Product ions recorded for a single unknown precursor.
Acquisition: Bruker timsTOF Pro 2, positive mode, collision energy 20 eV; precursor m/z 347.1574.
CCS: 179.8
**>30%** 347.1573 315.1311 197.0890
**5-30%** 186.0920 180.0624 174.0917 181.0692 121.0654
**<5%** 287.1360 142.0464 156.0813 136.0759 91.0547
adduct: [M+H]+
fragments: 315.1311 C18H17F2N2O+, 287.1360 C17H17F2N2+, 197.0890 C10H11F2N2+, 181.0692 C10H9F2N+, 180.0624 C10H8F2N+, 174.0917 C11H12NO+, 142.0464 C7H6F2N+
neutral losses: CH4O (methanol) to 315.1311
formula: C19H20F2N2O2
rdbe: 10
smiles: COC(C(=O)NC1CCN(c2ccc(F)cc2F)C1)c1ccccc1
name: N-[1-(2,4-difluorophenyl)pyrrolidin-3-yl]-2-methoxy-2-phenylacetamide
